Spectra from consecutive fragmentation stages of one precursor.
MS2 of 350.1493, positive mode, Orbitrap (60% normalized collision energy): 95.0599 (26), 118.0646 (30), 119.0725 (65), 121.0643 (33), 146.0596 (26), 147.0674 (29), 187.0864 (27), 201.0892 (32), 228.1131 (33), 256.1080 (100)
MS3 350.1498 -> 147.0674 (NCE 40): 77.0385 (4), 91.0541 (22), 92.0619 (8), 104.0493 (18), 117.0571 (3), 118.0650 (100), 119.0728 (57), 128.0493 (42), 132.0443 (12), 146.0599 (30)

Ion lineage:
C20H20N3O3+ -(C11H11N2O2)-> C9H9NO+
{"adduct": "[M+H]+", "formula": "C20H19N3O3", "smiles": "Cc1ccc(Oc2ccc(NC(=O)C(C)Oc3ccccc3)cc2)nn1"}
